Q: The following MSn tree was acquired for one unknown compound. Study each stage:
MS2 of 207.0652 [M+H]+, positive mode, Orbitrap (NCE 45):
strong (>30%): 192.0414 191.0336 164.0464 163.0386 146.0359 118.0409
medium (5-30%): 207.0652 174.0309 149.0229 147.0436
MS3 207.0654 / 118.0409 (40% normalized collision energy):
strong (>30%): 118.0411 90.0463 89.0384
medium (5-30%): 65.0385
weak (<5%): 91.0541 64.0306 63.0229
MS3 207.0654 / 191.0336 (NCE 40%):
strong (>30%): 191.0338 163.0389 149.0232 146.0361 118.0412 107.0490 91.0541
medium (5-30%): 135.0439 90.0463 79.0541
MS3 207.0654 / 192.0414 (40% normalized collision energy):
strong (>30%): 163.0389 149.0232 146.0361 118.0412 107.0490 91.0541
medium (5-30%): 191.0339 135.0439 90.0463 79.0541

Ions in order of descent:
C11H11O4+, minus C3H5O3 gives C8H6O+
C11H11O4+, minus CH4 gives C10H7O4+
C11H11O4+, minus CH3 gives C10H8O4+
Neutral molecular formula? C11H10O4. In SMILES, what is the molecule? COc1ccc2ccc(=O)oc2c1OC. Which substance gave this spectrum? 7,8-Dimethoxycoumarin. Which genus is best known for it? Citrus.
